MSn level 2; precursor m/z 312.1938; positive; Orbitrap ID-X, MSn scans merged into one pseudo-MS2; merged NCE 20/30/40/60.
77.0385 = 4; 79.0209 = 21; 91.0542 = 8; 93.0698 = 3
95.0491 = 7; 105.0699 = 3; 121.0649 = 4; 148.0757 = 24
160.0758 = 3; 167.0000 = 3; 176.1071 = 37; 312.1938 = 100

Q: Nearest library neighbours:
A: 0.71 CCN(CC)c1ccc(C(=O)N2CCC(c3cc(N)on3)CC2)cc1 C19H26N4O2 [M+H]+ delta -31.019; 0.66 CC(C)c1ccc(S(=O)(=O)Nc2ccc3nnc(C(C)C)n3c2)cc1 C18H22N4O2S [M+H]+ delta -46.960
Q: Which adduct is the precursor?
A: [M+Na]+
Q: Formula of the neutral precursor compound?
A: C18H27NO2
Q: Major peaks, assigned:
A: 176.1071 C11H14NO+, 148.0757 C9H10NO+, 121.0649 C8H9O+, 105.0699 C8H9+, 95.0491 C6H7O+, 93.0698 C7H9+, 91.0542 C7H7+, 77.0385 C6H5+
Q: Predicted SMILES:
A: CC(C)C(O)CC(=O)N1CCC(Cc2ccccc2)CC1
